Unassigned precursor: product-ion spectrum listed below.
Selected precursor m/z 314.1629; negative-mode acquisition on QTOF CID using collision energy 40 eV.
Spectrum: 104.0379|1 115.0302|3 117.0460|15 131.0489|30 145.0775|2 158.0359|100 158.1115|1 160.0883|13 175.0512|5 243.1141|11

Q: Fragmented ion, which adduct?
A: [M-H]-
Q: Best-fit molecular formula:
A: C16H21N5O2
Q: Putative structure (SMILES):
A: CCn1nnnc1-c1cccc(NC(=O)COC2CCCC2)c1
